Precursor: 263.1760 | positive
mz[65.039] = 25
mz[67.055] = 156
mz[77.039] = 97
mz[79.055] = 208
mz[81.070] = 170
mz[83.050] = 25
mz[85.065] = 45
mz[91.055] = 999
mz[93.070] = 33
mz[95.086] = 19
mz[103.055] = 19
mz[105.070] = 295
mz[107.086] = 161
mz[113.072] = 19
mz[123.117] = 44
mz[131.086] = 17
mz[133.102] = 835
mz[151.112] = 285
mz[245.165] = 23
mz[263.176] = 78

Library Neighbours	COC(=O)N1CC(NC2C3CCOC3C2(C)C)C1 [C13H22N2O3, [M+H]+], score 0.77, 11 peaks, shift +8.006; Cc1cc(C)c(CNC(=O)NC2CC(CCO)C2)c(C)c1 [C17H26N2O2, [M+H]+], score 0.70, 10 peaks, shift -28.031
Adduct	[M+H]+
Candidate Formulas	C8H22N8S (-0.3 ppm), C15H22N2O2 (+2.3 ppm), C8H19FN8O (+8.2 ppm); 7 CHNOPSFCl formulas within 10 ppm
Formula	C15H22N2O2
Fragments	151.112 C10H15O+, 133.102 C10H13+, 105.070 C8H9+, 91.055 C7H7+, 79.055 C6H7+
Rdbe	6
Smiles	Cc1conc1CNC(=O)C1CC1C1CCCCC1
Instrument	Bruker timsTOF Pro 2
Collision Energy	stepped 20/40/60 eV
Ccs	168.9
